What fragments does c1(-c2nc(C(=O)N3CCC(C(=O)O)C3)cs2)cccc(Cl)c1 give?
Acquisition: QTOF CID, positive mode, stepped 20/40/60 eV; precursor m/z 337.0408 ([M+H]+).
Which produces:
Peak m/z, RelativeIntensity, Ion
98.061, 2.7, C5H8NO+
150.011, 8.5, 
159.014, 6.7, C9H5NS+
166.972, 2.2, 
193.983, 29.8, C9H5ClNS+
221.978, 100.0, C10H5ClNOS+
239.989, 10.8, 
319.031, 7.4, C15H12ClN2O2S+
337.041, 65.0, C15H14ClN2O3S+
CCS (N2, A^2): 177.7
